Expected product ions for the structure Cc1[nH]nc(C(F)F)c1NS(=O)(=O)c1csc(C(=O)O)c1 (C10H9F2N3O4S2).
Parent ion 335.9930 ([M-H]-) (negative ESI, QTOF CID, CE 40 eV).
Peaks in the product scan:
[82.9950, 100]; [120.9985, 34]; [126.0461, 18] = C5H5FN3-; [146.9579, 89] = C4H3O2S2-; [172.0526, 8]; [176.0280, 19]; [188.0283, 60]; [251.9897, 20]
Ion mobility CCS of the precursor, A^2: 165.7
